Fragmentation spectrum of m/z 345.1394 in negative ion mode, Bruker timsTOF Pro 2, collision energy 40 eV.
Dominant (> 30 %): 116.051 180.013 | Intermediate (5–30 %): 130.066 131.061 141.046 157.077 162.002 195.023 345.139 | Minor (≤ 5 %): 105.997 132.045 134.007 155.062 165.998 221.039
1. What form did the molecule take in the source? [M-H]-
2. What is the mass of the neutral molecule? 346.1463
3. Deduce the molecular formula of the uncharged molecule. C17H22N4O2S
4. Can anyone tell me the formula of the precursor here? C17H21N4O2S-
5. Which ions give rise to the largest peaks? 195.023 C8H7N2O2S-, 180.013 C8H6NO2S-, 162.002 C8H4NOS-, 131.061 C8H7N2-, 116.051 C8H6N-
6. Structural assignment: Cc1ccc(C#N)cc1S(=O)(=O)NC(C)Cc1c(C)nn(C)c1C
